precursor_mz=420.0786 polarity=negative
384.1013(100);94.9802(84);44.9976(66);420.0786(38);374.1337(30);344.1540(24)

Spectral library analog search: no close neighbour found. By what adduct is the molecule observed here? [M+Cl]-. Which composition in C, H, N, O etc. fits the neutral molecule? C19H19N3O4S. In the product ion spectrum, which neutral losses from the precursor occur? ClH (hydrogen chloride) to 384.1013. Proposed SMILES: c1ccc(-c2cc(CNC(=O)c3ccc(S(=O)(=O)N(C)C)cc3)ccn2)o1. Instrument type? Orbitrap ID-X. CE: NCE 15.
